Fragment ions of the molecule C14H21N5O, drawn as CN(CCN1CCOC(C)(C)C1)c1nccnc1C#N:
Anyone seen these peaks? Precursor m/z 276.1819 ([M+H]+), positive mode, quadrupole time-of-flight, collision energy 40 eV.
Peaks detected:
[93.045  43 "C5H5N2+"; 107.061  24 "C6H7N2+"; 120.056  94 "C6H6N3+"; 132.056  27 "C7H6N3+"; 134.072  55 "C7H8N3+"; 142.123  89 "C8H16NO+"; 145.053  25 "C7H5N4+"; 146.059  56; 160.075  26; 161.083  1000 "C8H9N4+"]
Ion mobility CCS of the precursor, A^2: 161.4
